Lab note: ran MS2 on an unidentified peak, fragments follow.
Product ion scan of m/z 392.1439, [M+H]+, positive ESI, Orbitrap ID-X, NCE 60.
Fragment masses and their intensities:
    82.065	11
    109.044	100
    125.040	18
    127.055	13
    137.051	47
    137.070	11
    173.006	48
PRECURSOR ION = C19H23FN3O3S+
DIAGNOSTIC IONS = 109.044 = fluorobenzyl
FORMULA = C19H22FN3O3S
GROUPS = sulfonamide; benzene ring; pyrrolidine; aryl fluoride
SMILES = Cc1cc(F)ccc1S(=O)(=O)N1CCC(COc2ccc(C3CC3)nn2)C1
